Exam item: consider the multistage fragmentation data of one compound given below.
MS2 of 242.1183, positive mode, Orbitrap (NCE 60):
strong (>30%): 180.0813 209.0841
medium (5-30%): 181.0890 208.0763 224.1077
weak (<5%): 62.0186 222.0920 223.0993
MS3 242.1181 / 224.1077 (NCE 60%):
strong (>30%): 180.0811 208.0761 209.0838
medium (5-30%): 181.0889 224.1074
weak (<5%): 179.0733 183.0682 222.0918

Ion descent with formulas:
C15H16NO2+, minus H2O gives C15H14NO+
1. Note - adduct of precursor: [M+H]+
2. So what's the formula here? C15H15NO2
3. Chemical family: Benzene and substituted derivatives / Benzoic acids and derivatives
4. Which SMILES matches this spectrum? Cc1cccc(Nc2ccccc2C(=O)O)c1C
5. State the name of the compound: mefenamic acid
